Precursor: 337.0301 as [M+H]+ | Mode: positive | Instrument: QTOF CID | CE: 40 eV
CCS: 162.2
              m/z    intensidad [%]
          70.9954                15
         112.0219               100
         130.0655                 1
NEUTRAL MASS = 336.0214
CANDIDATE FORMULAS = C12H11F3N2O2S2 (+4.2 ppm), C8H9ClF4N4O4 (-6.0 ppm), C8H12Cl2F2N4O4 (+7.3 ppm); 118 CHNOPSFCl formulas within 10 ppm
FORMULA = C12H11F3N2O2S2
SMILES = Cc1nc(CNc2ccccc2S(=O)(=O)C(F)(F)F)cs1
